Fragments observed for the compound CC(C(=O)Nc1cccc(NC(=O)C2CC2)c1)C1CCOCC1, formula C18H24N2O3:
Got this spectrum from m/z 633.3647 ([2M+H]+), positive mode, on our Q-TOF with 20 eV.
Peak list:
m/z 141.0904,4 [C8H13O2+]; 170.0801,3; 177.1033,21 [C10H13N2O+]; 317.1868,100 [C18H25N2O3+].
CCS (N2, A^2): 243.8
